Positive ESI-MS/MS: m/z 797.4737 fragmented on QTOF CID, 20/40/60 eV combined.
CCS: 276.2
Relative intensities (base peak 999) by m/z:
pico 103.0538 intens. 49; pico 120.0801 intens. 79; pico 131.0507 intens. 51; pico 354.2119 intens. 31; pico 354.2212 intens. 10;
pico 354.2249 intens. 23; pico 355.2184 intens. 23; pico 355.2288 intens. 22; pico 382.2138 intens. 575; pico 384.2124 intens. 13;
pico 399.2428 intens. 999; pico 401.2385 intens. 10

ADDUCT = [2M+H]+
FORMULA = C22H30N4O3
SMILES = CC(N)(C(=O)N1CCC(Cc2nc(C3CCOCC3)no2)CC1)c1ccccc1
